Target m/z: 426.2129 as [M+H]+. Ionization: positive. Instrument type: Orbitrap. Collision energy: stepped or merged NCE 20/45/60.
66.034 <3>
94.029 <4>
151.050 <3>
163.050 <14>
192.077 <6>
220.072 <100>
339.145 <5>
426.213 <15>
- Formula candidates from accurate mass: C22H27N5O4 (-1.6 ppm), C12H28ClF4N9O (+3.5 ppm), C16H32ClN5O6 (+3.6 ppm); 47 CHNOPSFCl formulas within 5 ppm
- Neutral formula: C22H27N5O4
- What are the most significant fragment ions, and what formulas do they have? 339.145 C18H19N4O3+; 220.072 C10H10N3O3+; 192.077 C9H10N3O2+; 163.050 C8H7N2O2+; 66.034 C4H4N+
- SMILES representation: Cn1c(=O)c2cc(C(=O)Nc3ccc(CCN4CCOCC4)cc3)n(C)c2n(C)c1=O
